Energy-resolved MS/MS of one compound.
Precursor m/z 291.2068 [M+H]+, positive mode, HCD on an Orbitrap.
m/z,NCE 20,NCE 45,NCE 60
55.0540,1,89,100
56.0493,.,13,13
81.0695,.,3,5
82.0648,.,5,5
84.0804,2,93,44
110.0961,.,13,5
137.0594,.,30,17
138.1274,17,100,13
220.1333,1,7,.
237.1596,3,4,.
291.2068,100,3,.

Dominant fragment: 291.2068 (C17H27N2O2+) at low energy, 55.0540 (C4H7+) at high energy.
- Which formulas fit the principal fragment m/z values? 138.1274 C9H16N+; 137.0594 C8H9O2+; 110.0961 C7H12N+; 84.0804 C5H10N+; 56.0493 C3H6N+; 55.0540 C4H7+
- What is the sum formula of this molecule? C17H26N2O2
- Assigned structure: CC(C)c1ccoc1C(=O)NC1CCN(CC2CC2)CC1
